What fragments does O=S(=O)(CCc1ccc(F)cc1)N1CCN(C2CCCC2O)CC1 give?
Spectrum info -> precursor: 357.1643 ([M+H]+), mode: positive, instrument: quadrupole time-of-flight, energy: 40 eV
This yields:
strong (>30%): 123.061 [C8H8F+] 99.092 [C5H11N2+] 152.132 [C9H16N2+] 103.055
medium (5-30%): 339.154 [C17H24FN2O2S+] 110.097 [C7H12N+] 128.108 [C7H14NO+] 151.124 124.113 [C8H14N+] 98.097 [C6H12N+] 137.108
CCS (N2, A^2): 181.1
